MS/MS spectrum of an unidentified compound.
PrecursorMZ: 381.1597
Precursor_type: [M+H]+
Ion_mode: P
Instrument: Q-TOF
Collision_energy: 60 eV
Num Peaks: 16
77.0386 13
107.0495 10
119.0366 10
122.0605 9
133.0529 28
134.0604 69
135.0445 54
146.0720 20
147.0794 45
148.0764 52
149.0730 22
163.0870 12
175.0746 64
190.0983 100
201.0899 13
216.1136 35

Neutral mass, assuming [M+H]+: 381.1597 - 1.0073 = 380.1524 Da.
Mass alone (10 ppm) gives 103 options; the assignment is C17H24N4O4S, error +1.6 ppm, RDBE 8.
Formulas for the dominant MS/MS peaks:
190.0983 C10H12N3O+, loss of C7H13NO3S
146.0720 C8H8N3+, loss of C9H17NO4S
107.0495 C7H7O+, loss of C10H18N4O3S
77.0386 C6H5+, loss of C11H20N4O4S; phenyl
Spectrum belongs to N-tert-butyl-2-{[5-(4-methoxyphenyl)-4-methyl-4H-1,2,4-triazol-3-yl]sulfonyl}propanamide (C17H24N4O4S); structure given as COc1ccc(-c2nnc(S(=O)(=O)C(C)C(=O)NC(C)(C)C)n2C)cc1.
